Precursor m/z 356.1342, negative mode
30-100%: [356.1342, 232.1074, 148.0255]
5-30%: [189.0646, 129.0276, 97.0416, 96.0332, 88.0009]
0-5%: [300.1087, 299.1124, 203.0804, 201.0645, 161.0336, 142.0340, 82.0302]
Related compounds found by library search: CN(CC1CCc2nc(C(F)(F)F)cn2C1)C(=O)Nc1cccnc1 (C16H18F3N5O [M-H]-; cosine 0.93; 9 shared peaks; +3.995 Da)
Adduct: [M-H]-
Formula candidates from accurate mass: C15H18F3N5O2 (+0.6 ppm), C16H22F2N3O2P (-0.8 ppm), C14H25F2NO5S (-1.9 ppm), C11H20N9O3P (-3.3 ppm), C15H27ClF2NO2P (-5.9 ppm); 64 CHNOPSFCl formulas within 10 ppm
Q: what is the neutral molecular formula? C15H18F3N5O2
Ion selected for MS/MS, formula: C15H17F3N5O2-
Annotated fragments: 232.1074 C10H13F3N3-, 203.0804 C9H10F3N2-, 189.0646 C8H8F3N2-, 161.0336 C6H4F3N2-
Suggested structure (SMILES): Cc1conc1NC(=O)N(C)CC1CCc2nc(C(F)(F)F)cn2C1
MS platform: Bruker timsTOF Pro 2
Collision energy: 20/40/60 eV combined
Collision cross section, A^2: 184.3
